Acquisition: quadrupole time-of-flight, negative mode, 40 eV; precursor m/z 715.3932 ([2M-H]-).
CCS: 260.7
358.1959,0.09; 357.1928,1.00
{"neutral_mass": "358.2005", "formula": "C19H26N4O3", "fragments": "357.1928 C19H25N4O3-"}
